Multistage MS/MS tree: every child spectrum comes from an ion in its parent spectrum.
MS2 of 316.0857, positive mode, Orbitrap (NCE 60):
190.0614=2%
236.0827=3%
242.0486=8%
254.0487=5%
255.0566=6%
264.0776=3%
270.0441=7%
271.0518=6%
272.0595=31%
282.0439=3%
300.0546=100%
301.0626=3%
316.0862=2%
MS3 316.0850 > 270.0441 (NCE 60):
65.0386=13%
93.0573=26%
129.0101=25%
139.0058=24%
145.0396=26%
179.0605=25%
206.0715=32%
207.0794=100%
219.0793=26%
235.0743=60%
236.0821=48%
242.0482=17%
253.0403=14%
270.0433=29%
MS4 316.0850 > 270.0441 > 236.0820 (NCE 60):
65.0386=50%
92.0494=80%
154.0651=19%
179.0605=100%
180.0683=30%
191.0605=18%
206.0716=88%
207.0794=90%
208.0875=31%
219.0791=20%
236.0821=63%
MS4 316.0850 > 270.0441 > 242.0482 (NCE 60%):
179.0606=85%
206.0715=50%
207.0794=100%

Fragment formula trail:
C16H15ClN3O2+ -(C2H6O)-> C14H9ClN3O+ -(CO)-> C13H9ClN3+
{"adduct": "[M+H]+", "formula": "C16H14ClN3O2", "class": "Diazanaphthalenes / Benzodiazines", "smiles": "COc1cc2ncnc(Nc3cccc(Cl)c3)c2cc1OC", "name": "Tyrphostin"}
